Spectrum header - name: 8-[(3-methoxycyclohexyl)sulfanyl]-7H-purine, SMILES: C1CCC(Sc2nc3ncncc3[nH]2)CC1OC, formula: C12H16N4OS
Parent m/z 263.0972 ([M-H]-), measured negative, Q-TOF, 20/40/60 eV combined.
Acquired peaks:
92.025 3
95.978 6
119.036 14
122.989 12
148.992 4
150.001 33
151.008 100
263.097 59
Ion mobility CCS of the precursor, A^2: 173.4
